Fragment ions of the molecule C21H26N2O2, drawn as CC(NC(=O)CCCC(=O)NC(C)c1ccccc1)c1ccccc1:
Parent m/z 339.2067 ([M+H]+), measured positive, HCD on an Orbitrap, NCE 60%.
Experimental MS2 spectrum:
- abundant (> 30 %): 86.060, 105.070
- less abundant (5–30 %): 114.055
- low abundance (≤ 5 %): 79.054, 103.054
